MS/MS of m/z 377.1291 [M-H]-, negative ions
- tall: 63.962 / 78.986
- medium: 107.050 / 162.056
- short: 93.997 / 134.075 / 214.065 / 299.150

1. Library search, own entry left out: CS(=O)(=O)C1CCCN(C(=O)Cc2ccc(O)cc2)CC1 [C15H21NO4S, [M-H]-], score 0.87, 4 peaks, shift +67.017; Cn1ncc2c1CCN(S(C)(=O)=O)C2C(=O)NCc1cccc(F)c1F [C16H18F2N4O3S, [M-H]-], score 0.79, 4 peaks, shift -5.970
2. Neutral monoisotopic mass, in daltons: 378.1362
3. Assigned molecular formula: C17H22N4O4S
4. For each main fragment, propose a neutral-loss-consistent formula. 162.056 C9H8NO2-; 107.050 C7H7O-; 93.997 CH4NO2S-; 78.986 CH3O2S-; 63.962 O2S-
5. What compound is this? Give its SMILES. Cn1ncc2c1CCN(S(C)(=O)=O)C2C(=O)NCCc1cccc(O)c1
6. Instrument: Bruker timsTOF Pro 2
7. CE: 40 eV
8. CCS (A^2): 179.2
